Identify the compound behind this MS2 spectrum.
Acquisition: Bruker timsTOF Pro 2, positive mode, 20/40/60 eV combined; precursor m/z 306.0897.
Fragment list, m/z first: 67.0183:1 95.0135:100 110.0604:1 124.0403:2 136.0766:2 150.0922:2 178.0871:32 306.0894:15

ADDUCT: [M+H]+
FORMULA: C16H16ClNO3
SMILES: O=C(c1ccoc1)N1CCC(Oc2ccccc2Cl)CC1
